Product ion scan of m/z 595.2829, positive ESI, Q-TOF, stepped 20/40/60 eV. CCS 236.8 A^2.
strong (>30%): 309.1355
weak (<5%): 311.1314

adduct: [2M+Na]+
formula: C12H22N4O2S
fragments: 309.1355 C12H22N4NaO2S+
